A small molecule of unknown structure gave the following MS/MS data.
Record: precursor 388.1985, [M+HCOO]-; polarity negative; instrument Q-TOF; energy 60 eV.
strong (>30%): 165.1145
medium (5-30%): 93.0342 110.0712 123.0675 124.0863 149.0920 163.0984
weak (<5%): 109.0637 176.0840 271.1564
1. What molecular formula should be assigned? C18H25N5O2
2. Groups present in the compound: amide, secondary amine, benzene ring
3. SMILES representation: n12nc(CC)nc1CCC(NCc1ccccc1OCC(=O)NC)C2
4. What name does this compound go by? 2-{2-[({2-ethyl-5H,6H,7H,8H-[1,2,4]triazolo[1,5-a]pyridin-6-yl}amino)methyl]phenoxy}-N-methylacetamide
